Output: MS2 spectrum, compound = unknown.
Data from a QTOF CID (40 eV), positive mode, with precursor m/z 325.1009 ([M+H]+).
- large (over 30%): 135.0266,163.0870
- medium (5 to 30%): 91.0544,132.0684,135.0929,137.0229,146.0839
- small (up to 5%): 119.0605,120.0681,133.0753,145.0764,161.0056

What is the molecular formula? C18H16N2O2S
What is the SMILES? CN1C(=O)CN(C(=O)C2CSc3ccccc32)c2ccccc21
